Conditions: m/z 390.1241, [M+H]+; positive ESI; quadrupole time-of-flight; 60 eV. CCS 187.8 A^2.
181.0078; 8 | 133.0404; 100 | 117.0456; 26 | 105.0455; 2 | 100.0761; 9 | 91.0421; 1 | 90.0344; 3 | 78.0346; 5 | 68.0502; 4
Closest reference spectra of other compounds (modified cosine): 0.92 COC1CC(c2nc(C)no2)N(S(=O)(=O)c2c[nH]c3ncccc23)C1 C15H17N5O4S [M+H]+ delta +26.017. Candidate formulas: C17H19N5O4S (+2.7 ppm), C12H22F6NO4P (-5.8 ppm), C19H20ClN3O4 (+6.7 ppm); 131 CHNOPSFCl formulas within 10 ppm. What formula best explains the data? C17H19N5O4S. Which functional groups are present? methoxy, sulfonamide, pyridine, pyrrolidine. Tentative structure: C1C(OC)CN(S(=O)(=O)c2c[nH]c3ncccc23)C1c1nc(C2CC2)no1. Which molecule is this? 3-cyclopropyl-5-[(2R,4S)-4-methoxy-1-{1H-pyrrolo[2,3-b]pyridine-3-sulfonyl}pyrrolidin-2-yl]-1,2,4-oxadiazole.
